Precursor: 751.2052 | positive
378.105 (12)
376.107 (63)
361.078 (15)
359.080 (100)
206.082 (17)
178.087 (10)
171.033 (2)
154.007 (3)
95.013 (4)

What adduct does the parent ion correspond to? [2M+H]+. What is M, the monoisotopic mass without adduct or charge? 375.0986. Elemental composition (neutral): C18H18ClN3O4. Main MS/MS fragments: 376.107 C18H19ClN3O4+; 206.082 C11H12NO3+; 178.087 C10H12NO2+; 95.013 C5H3O2+. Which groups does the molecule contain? amide, benzene ring, piperidine, furan, aryl chloride. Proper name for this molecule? N-(4-carbamoyl-3-chlorophenyl)-1-(furan-3-carbonyl)piperidine-4-carboxamide. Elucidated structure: c1occc1C(=O)N1CCC(C(=O)Nc2ccc(C(N)=O)c(Cl)c2)CC1. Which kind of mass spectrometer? Bruker timsTOF Pro 2. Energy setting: 40 eV. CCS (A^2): 246.1.
